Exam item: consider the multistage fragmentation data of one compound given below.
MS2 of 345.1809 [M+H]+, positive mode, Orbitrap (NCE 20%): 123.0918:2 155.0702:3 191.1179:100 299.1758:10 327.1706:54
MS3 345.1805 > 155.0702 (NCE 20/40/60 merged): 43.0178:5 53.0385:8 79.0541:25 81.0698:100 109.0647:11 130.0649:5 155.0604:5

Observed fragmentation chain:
C19H25N2O4+ -(C11H14N2O)-> C8H11O3+
1. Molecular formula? C19H24N2O4
2. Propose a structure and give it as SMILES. Cc1c(NC(=O)C2CC2)cccc1NC(=O)C1CCCCC1C(=O)O
